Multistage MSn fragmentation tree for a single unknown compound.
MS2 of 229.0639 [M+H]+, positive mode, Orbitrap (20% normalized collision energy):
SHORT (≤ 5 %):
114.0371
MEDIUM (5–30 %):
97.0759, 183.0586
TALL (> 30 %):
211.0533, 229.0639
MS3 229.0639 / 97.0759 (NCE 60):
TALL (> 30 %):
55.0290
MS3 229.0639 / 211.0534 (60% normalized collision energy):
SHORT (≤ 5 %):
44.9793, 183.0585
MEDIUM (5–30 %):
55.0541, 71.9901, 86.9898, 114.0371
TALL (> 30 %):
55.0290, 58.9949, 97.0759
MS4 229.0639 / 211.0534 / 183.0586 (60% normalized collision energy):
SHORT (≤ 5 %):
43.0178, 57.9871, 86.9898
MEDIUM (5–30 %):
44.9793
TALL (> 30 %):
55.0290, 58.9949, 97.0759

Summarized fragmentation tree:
C9H13N2O3S+, minus C4H4O3S gives C5H9N2+
C9H13N2O3S+, minus H2O gives C9H11N2O2S+, minus CO gives C8H11N2OS+
Give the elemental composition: C9H12N2O3S. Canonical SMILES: O=C(O)CC1SC(N2CCCC2)=NC1=O.
